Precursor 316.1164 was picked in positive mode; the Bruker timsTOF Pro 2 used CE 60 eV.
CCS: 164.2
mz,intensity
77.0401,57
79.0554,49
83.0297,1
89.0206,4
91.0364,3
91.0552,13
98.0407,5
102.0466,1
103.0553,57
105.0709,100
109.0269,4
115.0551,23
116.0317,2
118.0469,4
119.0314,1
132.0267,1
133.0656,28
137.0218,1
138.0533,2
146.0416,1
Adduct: [M+H]+
Formula: C15H16F3NO3
Fragments: 118.0469 C5H6F2N+, 109.0269 C4H4F3+, 89.0206 C4H3F2+
Smiles: CCc1ccccc1C(=O)N1CCC(C(=O)O)(C(F)(F)F)C1
